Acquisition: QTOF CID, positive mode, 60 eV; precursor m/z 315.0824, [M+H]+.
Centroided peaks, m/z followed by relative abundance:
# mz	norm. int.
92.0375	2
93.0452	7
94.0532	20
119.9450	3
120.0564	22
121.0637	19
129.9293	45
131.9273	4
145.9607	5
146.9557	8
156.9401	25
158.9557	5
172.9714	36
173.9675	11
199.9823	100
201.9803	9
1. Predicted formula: C12H19BrN4O
2. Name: 5-bromo-N-{2-[cyclopropyl(2-methoxyethyl)amino]ethyl}pyrimidin-4-amine
3. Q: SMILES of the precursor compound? c1ncc(Br)c(NCCN(CCOC)C2CC2)n1
